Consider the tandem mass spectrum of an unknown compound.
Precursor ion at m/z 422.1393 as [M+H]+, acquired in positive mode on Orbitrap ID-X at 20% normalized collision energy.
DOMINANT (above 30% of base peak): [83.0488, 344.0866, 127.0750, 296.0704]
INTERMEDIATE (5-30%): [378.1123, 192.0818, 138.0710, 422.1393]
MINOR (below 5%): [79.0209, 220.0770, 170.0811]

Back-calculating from [M+H]+, 422.1393 - 1.0073 yields a neutral mass of 421.1320 Da.
5 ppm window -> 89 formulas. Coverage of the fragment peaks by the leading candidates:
C20H19N7O2S -0.2 ppm, 97%
C15H22F2N5O5P -1.5 ppm, 98%
C19H23N3O6S +3.0 ppm, 100%
Coverage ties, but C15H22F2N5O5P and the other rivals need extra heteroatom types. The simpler C19H23N3O6S is right (+3.0 ppm; RDBE 10).
Taking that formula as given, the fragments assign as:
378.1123 C17H20N3O5S+, loss of C2H4O
296.0704 C12H14N3O4S+, loss of C7H10O2
170.0811 C8H12NO3+, loss of C11H12N2O3S
127.0750 C7H11O2+, loss of C12H13N3O4S
83.0488 C5H7O+, loss of C14H17N3O5S
Annotated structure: 8-{3-[2-(4-METHYLBENZENESULFONYL)ETHYL]-1,2,4-OXADIAZOLE-5-CARBONYL}-1,4-DIOXA-8-AZASPIRO[4.5]DECANE (C19H23N3O6S), C1CC2(CCN1C(=O)c1nc(CCS(=O)(=O)c3ccc(C)cc3)no1)OCCO2
